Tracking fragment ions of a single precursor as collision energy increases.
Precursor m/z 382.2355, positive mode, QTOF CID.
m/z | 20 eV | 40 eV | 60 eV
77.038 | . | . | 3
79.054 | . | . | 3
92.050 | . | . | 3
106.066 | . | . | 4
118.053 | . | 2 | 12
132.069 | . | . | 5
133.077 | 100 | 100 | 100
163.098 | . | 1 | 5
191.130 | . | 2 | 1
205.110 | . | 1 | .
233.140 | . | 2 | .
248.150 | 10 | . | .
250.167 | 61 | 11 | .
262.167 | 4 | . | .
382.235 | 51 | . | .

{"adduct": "[M+H]+", "fragments": "250.167 C12H20N5O+; 133.077 C8H9N2+; 118.053 C7H6N2+", "formula": "C20H27N7O", "smiles": "CNC(=O)c1nc(C)c(C)c(N2CCC(NCc3cc(C#N)n(C)c3C)C2)n1"}
